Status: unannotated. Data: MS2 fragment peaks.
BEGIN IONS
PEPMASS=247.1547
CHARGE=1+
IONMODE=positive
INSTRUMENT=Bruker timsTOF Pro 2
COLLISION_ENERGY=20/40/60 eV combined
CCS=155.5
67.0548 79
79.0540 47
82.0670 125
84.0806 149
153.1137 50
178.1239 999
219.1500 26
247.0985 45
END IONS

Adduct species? [M+H]+. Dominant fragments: 178.1239 C11H16NO+, 153.1137 C7H13N4+, 84.0806 C5H10N+, 82.0670 C5H8N+, 79.0540 C6H7+, 67.0548 C5H7+. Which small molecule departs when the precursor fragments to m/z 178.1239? C2H3N3. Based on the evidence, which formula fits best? C13H18N4O. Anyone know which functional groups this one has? amide; pyrrolidine. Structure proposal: O=C(C1CC=CC1)N1CCCC1Cn1ccnn1.
